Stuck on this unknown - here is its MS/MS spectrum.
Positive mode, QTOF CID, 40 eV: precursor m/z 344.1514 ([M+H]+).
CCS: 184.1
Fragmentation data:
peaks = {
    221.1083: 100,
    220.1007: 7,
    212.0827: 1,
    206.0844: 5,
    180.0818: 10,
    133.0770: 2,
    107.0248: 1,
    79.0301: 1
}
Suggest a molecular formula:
C20H17N5O
Annotation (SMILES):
Cn1c(C(NC(=O)c2cnccn2)c2ccccc2)nc2ccccc21
So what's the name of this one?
N-[(1-methyl-1H-1,3-benzodiazol-2-yl)(phenyl)methyl]pyrazine-2-carboxamide
